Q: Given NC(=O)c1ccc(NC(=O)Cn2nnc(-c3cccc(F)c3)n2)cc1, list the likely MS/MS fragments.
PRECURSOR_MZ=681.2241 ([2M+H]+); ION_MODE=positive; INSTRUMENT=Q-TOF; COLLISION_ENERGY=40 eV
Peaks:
# tall
161.0712 [C9H9N2O+] 296.0832 313.1097 324.0886 [C16H11FN5O2+]
# medium
341.1160 [C16H14FN6O2+]
